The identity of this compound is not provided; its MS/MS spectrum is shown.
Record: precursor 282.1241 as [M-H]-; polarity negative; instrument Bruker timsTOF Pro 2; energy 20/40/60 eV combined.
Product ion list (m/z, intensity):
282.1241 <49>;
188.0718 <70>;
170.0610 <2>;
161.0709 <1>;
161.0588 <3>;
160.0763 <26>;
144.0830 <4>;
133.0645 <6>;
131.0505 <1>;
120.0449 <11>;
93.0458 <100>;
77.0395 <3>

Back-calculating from [M-H]-, 282.1241 + 1.0073 yields a neutral mass of 283.1314 Da.
Elemental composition C16H17N3O2 (-2.5 ppm, RDBE 10), picked from 20 formulas within 10 ppm.
The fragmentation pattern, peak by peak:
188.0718 C11H10NO2-, loss of C5H6N2
160.0763 C10H10NO-, loss of C6H6N2O
144.0830 C10H10N-, loss of C6H6N2O2
133.0645 C9H9O-, loss of C7H7N3O
120.0449 C7H6NO-, loss of C9H10N2O
93.0458 C5H5N2-, loss of C11H11NO2
Fragment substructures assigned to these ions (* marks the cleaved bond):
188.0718 *C(=O)CCCNC(=O)c1ccccc1
160.0763 *CCCNC(=O)c1ccccc1
120.0449 *NC(=O)c1ccccc1
93.0458 *Nc1cccnc1
It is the C16H17N3O2 compound drawn as c1cncc(NC(=O)CCCNC(=O)c2ccccc2)c1.
